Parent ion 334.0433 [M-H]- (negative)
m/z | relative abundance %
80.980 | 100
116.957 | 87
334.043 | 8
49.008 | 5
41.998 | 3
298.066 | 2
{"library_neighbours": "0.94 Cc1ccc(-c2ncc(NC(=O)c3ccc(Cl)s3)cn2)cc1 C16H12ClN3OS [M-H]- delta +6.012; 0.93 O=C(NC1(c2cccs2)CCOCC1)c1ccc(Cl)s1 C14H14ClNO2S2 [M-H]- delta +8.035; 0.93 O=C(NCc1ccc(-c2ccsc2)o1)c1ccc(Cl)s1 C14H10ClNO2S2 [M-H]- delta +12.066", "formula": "C15H14ClN3O2S", "smiles": "Cn1cc(-c2ccco2)nc1CCNC(=O)c1ccc(Cl)s1", "instrument": "Orbitrap ID-X, MSn scans merged into one pseudo-MS2", "collision_energy": "stepped or merged NCE 20/30/40/60"}
